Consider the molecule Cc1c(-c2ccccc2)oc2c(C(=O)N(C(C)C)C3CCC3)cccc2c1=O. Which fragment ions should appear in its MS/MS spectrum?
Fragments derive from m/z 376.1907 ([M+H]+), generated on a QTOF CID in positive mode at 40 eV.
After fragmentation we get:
ms2 = [(105.034,9,"C7H5O+"),(146.025,17),(147.008,100),(164.035,19),(200.071,8),(206.082,10),(218.081,11),(236.083,7,"C16H12O2+"),(263.071,63,"C17H11O3+"),(265.085,14,"C17H13O3+"),(280.096,14,"C17H14NO3+"),(306.112,9,"C19H16NO3+"),(322.144,30,"C20H20NO3+"),(334.144,11,"C21H20NO3+"),(348.160,9,"C22H22NO3+"),(376.192,12,"C24H26NO3+")]
CCS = 190.1
